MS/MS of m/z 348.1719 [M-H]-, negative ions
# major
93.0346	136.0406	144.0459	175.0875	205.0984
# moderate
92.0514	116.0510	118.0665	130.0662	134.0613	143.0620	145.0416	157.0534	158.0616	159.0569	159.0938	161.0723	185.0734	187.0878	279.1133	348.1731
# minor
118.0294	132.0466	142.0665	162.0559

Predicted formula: C21H23N3O2. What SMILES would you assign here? O=C(NCCc1c[nH]c2ccccc12)c1ccccc1N1CCOCC1. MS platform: Bruker timsTOF Pro 2. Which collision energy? 40 eV. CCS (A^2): 178.2.
